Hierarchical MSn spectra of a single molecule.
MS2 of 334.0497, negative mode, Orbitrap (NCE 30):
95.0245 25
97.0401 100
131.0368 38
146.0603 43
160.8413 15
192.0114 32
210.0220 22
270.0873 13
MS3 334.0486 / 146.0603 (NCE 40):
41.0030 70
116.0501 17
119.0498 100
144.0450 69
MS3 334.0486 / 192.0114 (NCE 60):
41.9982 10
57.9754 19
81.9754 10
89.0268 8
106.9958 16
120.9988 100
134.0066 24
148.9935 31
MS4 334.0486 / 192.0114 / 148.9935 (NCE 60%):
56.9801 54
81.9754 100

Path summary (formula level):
C14H12N3O5S-, minus C5H4N2O4S gives C9H8NO-
C14H12N3O5S-, minus C5H6N2O3 gives C9H6NO2S-, minus C2H3O gives C7H3NOS-
Adduct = [M-H]-
Formula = C14H13N3O5S
Smiles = Cc1cc(NC(=O)C2=C(O)c3ccccc3S(=O)(=O)N2C)no1
Name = isoxicam
